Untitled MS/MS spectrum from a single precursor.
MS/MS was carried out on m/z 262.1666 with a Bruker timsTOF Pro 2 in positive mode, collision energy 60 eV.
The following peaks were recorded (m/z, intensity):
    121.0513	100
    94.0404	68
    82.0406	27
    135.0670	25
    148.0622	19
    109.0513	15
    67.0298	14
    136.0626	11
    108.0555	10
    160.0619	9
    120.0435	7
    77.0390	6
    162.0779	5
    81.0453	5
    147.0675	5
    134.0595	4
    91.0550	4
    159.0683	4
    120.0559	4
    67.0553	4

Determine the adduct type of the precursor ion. [M+H]+
Calc. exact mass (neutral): 261.1590
Deduce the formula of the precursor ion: C13H20N5O+
Peak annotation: 162.0779 C7H8N5+; 160.0619 C7H6N5+; 148.0622 C6H6N5+; 147.0675 C7H7N4+; 136.0626 C5H6N5+; 121.0513 C5H5N4+; 91.0550 C7H7+; 77.0390 C6H5+
Q: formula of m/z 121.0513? C5H5N4+
Neutral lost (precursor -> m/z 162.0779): C6H12O
What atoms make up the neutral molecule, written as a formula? C13H19N5O
Note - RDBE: 7
Contained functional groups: methoxy
Structure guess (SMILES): COCC1CCCN(c2nccn3cnnc23)CC1
Which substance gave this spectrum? 4-(methoxymethyl)-1-{[1,2,4]triazolo[4,3-a]pyrazin-8-yl}azepane
